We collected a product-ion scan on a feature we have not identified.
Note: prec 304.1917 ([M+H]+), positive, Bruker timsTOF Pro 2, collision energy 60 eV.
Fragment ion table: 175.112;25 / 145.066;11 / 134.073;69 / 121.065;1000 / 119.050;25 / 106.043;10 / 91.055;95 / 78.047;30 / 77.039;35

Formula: C18H25NO3
Assigned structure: COc1ccc(C2(C(=O)NCC3CCCO3)CCCC2)cc1
